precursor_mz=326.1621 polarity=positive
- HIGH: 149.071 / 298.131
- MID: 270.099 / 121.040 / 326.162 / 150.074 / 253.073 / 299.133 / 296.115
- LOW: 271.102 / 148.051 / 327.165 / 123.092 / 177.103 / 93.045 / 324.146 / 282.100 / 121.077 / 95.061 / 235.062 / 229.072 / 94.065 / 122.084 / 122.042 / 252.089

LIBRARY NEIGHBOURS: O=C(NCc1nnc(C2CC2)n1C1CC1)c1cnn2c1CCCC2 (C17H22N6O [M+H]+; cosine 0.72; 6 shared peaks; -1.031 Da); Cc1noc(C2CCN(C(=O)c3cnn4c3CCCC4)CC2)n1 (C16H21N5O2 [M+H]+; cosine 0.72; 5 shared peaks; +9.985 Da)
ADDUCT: [M+H]+
CANDIDATE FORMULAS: C17H19N5O2 (+2.9 ppm), C12H20ClN9 (+5.5 ppm), C12H25FN3O4P (-5.7 ppm), C13H25ClFN3O3 (-6.2 ppm), C14H23N5O2S (-7.5 ppm); 30 CHNOPSFCl formulas within 10 ppm
FORMULA: C17H19N5O2
FRAGMENTS: 298.131 C15H16N5O2+; 270.099 C13H12N5O2+; 149.071 C8H9N2O+
NEUTRAL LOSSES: C2H4 (ethylene) to 298.131
GROUPS: amide; benzene ring; pyridine; imidazole
SMILES: [nH]1c(=O)[nH]c2ccc(NC(=O)c3ccc(N(CC)CC)nc3)cc12
INSTRUMENT: Bruker timsTOF Pro 2
COLLISION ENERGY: 40 eV
CCS: 188.8
